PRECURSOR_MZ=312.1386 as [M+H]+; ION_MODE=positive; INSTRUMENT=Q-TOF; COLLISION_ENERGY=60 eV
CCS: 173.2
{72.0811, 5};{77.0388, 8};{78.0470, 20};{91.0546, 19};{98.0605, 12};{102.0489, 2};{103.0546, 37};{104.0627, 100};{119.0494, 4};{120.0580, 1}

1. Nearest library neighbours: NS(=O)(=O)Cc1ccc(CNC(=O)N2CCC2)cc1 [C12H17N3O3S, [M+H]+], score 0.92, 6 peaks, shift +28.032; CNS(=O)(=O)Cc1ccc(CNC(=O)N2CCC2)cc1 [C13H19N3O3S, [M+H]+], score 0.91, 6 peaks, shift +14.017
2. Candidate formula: C14H21N3O3S
3. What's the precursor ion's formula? C14H22N3O3S+
4. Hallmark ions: 91.0546 = benzyl/tropylium; 77.0388 = phenyl
5. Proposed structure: N(C)S(=O)(=O)Cc1ccc(CNC(=O)N2CCCC2)cc1
